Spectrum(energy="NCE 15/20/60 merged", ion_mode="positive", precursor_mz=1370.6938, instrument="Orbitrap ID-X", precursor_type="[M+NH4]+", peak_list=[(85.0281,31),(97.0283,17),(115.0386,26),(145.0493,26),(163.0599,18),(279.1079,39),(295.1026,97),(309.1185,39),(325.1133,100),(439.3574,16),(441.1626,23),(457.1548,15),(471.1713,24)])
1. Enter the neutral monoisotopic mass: 1352.6612
2. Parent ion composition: C64H108NO30+
3. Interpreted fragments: 471.1713 C18H31O14+, 325.1133 C12H21O10+, 309.1185 C12H21O9+, 295.1026 C11H19O9+, 279.1079 C11H19O8+, 145.0493 C6H9O4+, 115.0386 C5H7O3+, 85.0281 C4H5O2+
4. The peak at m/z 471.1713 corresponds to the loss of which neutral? C46H77NO16
5. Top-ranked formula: C64H104O30
6. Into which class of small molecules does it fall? Lipids and lipid-like molecules > Prenol lipids > Terpene glycosides
7. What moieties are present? ester; alcohol; glycoside
8. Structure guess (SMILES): CC1OC(OC2CCC3(C)C(CCC4(C)C3CC=C3C5CC(C)(C)CCC5(C(=O)OC5OC(CO)C(OC6OCC(OC7OCC(O)C(O)C7O)C(O)C6O)C(O)C5O)CCC34C)C2(C)C)C(O)C(O)C1OC1OC(CO)C(O)C(OC2OC(CO)C(O)C(O)C2O)C1O
